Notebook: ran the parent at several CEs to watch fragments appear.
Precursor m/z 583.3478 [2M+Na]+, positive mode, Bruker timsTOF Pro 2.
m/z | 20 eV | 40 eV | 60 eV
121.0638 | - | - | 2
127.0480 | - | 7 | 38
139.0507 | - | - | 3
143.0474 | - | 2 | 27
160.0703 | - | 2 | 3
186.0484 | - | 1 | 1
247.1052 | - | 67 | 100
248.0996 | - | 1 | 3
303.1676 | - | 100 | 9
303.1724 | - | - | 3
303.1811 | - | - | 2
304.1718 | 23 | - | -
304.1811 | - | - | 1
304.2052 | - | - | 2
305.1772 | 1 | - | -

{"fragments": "303.1676 C15H24N2NaO3+; 247.1052 C11H16N2NaO3+; 143.0474 C8H8NaO+; 127.0480 C3H8N2NaO2+", "formula": "C15H24N2O3", "smiles": "Cc1ccc(CNC(=O)NCCO)c(OC(C)(C)C)c1", "name": "1-{[2-(tert-butoxy)-4-methylphenyl]methyl}-3-(2-hydroxyethyl)urea"}
